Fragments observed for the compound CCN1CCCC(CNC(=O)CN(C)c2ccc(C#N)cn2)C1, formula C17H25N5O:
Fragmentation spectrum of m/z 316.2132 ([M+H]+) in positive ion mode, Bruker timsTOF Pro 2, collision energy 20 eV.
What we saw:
High (over 30%): 146.072, 174.067, 316.214. Mid (5 to 30%): 143.155.
Collision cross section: 173.2
